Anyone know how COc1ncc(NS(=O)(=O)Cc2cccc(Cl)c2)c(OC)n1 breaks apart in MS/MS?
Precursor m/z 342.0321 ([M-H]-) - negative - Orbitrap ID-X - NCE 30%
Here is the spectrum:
|mz|rel. int.|
|-----|-----|
|63.9617|1.00|
|79.9566|0.89|
|124.0506|0.64|
|138.0298|0.32|
|139.0376|0.68|
|152.0453|0.28|
|153.0531|0.74|
|185.9963|0.14|
|217.0146|0.16|
|262.0370|0.28|
|310.0040|0.12|
|342.0299|0.38|
